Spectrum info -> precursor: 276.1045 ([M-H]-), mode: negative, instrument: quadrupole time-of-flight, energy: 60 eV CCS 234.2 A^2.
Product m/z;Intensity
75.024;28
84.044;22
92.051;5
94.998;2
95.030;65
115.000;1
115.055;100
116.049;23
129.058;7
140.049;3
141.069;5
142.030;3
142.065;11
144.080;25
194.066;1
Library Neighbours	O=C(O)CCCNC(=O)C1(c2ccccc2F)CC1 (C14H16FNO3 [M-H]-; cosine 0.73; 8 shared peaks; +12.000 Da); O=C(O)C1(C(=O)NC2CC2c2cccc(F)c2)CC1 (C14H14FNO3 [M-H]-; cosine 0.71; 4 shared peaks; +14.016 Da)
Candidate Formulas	C15H16FNO3 (+1.3 ppm), C11H15N7S (+2.9 ppm), C18H15NO2 (+5.4 ppm), C10H19N3O4S (+7.8 ppm); 21 CHNOPSFCl formulas within 10 ppm
Formula	C15H16FNO3
Fragments	144.080 C10H10N-; 142.065 C10H8N-; 142.030 C9H4NO-; 116.049 C8H6N-; 115.055 C9H7-; 95.030 C6H4F-; 84.044 C4H6NO-; 75.024 C6H3-
Smiles	O=C(O)C1(C(=O)NCC2(c3ccccc3F)CC2)CC1
